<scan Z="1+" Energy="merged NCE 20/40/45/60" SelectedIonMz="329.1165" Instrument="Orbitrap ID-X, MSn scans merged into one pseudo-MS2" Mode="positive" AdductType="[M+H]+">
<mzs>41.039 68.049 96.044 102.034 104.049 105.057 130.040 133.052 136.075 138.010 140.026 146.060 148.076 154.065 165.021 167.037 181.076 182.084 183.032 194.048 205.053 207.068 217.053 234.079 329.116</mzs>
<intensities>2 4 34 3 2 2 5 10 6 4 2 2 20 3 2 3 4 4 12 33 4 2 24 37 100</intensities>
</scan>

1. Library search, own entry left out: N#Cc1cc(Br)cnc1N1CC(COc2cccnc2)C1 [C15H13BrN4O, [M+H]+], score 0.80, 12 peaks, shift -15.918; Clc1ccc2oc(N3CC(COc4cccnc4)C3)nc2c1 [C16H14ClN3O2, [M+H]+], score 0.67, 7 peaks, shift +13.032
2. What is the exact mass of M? 328.1091
3. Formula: C17H17ClN4O
4. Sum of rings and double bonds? 11
5. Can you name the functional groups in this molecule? nitrile, pyridine, aryl chloride
6. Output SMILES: Cc1nc(N2CC(COc3cccnc3)C2)c(C#N)c(C)c1Cl
